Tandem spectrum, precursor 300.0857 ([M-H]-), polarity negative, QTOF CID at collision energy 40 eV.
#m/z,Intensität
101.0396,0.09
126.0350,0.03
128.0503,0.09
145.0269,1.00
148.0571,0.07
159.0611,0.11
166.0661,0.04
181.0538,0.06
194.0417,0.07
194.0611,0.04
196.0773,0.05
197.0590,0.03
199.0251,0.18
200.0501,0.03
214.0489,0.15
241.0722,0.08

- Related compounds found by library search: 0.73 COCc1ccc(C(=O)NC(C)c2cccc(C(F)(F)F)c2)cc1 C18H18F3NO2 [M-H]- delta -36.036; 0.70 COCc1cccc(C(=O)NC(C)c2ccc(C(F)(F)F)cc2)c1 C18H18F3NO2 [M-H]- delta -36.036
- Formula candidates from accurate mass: C14H14F3NO3 (+1.3 ppm), C20H15NS (+1.5 ppm), C10H16N5O4P (-3.4 ppm); 44 CHNOPSFCl formulas within 10 ppm
- Elemental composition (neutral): C14H14F3NO3
- Top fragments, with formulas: 214.0489 C10H7F3NO-; 199.0251 C9H4F3NO-; 145.0269 C7H4F3-
- Groups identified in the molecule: carboxylic acid; amide; benzene ring; trifluoromethyl
- Structure, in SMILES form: CN(Cc1ccccc1C(F)(F)F)C(=O)C1(C(=O)O)CC1
